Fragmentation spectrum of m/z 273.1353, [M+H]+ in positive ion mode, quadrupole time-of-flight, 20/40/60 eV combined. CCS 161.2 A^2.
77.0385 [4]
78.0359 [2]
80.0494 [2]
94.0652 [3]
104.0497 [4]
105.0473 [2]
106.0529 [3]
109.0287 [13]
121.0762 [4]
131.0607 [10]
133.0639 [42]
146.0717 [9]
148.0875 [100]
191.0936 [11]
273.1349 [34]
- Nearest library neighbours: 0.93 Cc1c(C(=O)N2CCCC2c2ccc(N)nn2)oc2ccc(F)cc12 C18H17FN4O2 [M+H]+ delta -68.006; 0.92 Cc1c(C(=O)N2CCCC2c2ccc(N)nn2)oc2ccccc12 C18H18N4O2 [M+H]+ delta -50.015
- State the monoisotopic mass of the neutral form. 272.1273
- Deduce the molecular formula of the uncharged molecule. C14H16N4O2
- Annotated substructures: amide; pyrrolidine; furan
- What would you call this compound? 6-[1-(3-methylfuran-2-carbonyl)pyrrolidin-2-yl]pyridazin-3-amine
- Molecular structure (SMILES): Cc1ccoc1C(=O)N1CCCC1c1ccc(N)nn1
